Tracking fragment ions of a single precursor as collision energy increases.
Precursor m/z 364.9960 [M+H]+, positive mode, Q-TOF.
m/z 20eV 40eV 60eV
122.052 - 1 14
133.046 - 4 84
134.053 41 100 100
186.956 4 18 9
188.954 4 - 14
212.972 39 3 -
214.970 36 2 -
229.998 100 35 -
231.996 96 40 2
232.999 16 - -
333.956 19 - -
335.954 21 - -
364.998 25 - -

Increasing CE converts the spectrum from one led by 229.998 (C9H10BrFN+) to one led by 134.053 (C9H7F+).
{"formula": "C12H14BrFN2O3S", "smiles": "CNS(=O)(=O)CC(=O)NC1CC1c1ccc(Br)c(F)c1", "name": "N-[(1R,2S)-2-(4-bromo-3-fluorophenyl)cyclopropyl]-2-(methylsulfamoyl)acetamide"}
